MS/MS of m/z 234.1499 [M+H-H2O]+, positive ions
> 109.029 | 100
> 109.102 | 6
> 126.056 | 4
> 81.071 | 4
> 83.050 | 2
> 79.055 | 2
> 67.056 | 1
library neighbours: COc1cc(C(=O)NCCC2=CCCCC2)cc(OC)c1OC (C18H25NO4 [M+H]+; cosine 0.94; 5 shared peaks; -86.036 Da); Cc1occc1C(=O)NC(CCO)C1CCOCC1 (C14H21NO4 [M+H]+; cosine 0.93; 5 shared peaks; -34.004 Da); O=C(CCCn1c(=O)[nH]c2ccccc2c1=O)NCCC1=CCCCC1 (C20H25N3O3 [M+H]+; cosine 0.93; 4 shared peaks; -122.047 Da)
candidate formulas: C11H22FNO4 (-0.4 ppm), C7H21N7OS (+1.4 ppm), C14H21NO3 (+4.2 ppm), C8H22N5O2P (+8.3 ppm), C11H25NO3S (-9.3 ppm); 8 CHNOPSFCl formulas within 10 ppm
formula: C14H21NO3
groups: amide; alcohol; furan
smiles: Cc1ccc(C(=O)NCC2(O)CCCCCC2)o1
instrument: Bruker timsTOF Pro 2
collision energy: 40 eV
ccs: 154.9
